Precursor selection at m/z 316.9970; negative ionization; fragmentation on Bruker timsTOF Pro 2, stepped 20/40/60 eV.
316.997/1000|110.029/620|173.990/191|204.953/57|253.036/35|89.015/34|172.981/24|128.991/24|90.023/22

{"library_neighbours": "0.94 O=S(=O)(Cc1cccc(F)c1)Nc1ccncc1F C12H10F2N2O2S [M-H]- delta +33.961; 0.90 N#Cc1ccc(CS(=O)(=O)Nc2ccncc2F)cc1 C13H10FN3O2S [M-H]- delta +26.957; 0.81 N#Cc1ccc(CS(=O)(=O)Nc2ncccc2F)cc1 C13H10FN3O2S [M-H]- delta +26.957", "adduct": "[M-H]-", "candidate_formulas": "C12H9ClF2N2O2S (+0.5 ppm), C9H8Cl2N6O3 (+2.5 ppm), C13H4F2N4O2S (+6.2 ppm); 90 CHNOPSFCl formulas within 10 ppm", "formula": "C12H9ClF2N2O2S", "fragments": "204.953 C7H3ClFO2S-, 173.990 C5H3FN2O2S-, 89.015 C5HN2-", "groups": "sulfonamide; benzene ring; pyridine; aryl fluoride; aryl chloride", "smiles": "O=S(=O)(Cc1ccc(F)c(Cl)c1)Nc1ccncc1F"}
